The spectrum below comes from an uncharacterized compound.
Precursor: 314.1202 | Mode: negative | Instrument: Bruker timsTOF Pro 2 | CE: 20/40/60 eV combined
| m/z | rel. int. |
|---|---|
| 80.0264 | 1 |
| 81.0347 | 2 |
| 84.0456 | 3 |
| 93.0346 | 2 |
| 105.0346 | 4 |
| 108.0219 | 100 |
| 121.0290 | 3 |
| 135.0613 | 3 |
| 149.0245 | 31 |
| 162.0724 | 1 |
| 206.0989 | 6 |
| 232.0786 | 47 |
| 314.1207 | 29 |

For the [M-H]- case the neutral comes to 314.1202 + 1.0073 = 315.1275 Da.
Of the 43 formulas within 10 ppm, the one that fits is C18H18FNO3 (+1.3 ppm, RDBE 10).
MS2 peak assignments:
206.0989 C12H13FNO-, loss of C6H4O2
149.0245 C8H5O3-, loss of C10H12FN
108.0219 C6H4O2-, loss of C12H13FNO
105.0346 C7H5O-, loss of C11H12FNO2
Pretty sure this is 1-[3-(4-fluorophenyl)pyrrolidin-1-yl]-2-(2-hydroxyphenoxy)ethan-1-one, C18H18FNO3, SMILES O=C(COc1ccccc1O)N1CCC(c2ccc(F)cc2)C1.
